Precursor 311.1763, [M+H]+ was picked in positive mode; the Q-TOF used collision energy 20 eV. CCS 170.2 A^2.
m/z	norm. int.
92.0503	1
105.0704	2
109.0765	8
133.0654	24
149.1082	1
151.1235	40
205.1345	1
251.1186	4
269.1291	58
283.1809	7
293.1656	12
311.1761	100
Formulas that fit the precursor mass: C19H22N2O2 (+2.9 ppm), C9H20F2N8O2 (+4.2 ppm), C14H22F4N2O (+7.1 ppm), C16H23F5 (-9.6 ppm); 25 CHNOPSFCl formulas within 10 ppm. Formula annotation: C19H22N2O2. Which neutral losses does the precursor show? H2O (water) to 293.1656; C3H6 (propene) to 269.1291. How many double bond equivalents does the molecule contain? 10. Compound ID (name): N-(propan-2-yl)-N-[(pyridin-2-yl)methyl]-3,4-dihydro-2H-1-benzopyran-2-carboxamide. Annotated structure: CC(C)N(Cc1ccccn1)C(=O)C1CCc2ccccc2O1.
